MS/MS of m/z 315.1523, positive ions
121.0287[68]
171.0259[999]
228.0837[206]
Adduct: [M+H]+
Formula: C15H20F2N2O3
Groups: amide; tertiary amine; benzene ring; morpholine
Smiles: O=C(NCCCN1CCOCC1)c1ccc(OC(F)F)cc1
Name: 4-(difluoromethoxy)-N-[3-(morpholin-4-yl)propyl]benzamide
Instrument: Bruker timsTOF Pro 2
Collision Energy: 40 eV
Ccs: 173.1
